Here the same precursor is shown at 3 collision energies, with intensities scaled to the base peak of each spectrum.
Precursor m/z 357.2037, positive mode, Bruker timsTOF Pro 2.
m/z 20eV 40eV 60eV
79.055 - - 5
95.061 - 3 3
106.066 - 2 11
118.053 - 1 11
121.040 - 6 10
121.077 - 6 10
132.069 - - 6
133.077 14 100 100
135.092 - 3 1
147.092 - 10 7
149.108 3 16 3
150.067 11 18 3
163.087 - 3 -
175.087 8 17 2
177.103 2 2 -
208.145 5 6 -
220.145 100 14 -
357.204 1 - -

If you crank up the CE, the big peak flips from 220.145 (C12H18N3O+) to 133.077 (C8H9N2+).
Precursor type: [M+H]+
For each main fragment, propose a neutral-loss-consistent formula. 220.145 C12H18N3O+, 175.087 C10H11N2O+, 150.067 C7H8N3O+, 149.108 C9H13N2+, 133.077 C8H9N2+, 121.040 C6H5N2O+, 118.053 C7H6N2+, 106.066 C7H8N+
Which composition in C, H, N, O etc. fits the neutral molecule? C18H24N6O2
Candidate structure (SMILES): CCN1C(=O)CCC(CNC(=O)c2ccc(C)nn2)C1c1cnn(C)c1
